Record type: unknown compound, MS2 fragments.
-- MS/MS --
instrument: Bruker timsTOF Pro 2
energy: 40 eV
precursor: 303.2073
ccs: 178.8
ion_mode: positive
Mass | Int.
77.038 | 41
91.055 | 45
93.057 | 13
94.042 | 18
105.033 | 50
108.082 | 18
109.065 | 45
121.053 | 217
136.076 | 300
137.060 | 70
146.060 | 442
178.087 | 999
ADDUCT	[M+H]+
PRECURSOR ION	C18H27N2O2+
DIAGNOSTIC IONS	91.055 = benzyl/tropylium, 77.038 = phenyl
FORMULA	C18H26N2O2
RDBE	7
SMILES	COc1ccc(CNC2CCC23CCCC3)cc1NC(C)=O
